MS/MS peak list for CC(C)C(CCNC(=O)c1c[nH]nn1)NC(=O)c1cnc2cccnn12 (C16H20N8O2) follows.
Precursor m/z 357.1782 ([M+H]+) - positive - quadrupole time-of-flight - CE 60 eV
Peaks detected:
(146.036, 100%) [C7H4N3O+]  (145.052, 12%) [C7H5N4+]  (120.056, 7%) [C6H6N3+]  (118.041, 16%) [C6H4N3+]  (96.020, 10%) [C3H2N3O+]  (91.029, 10%)
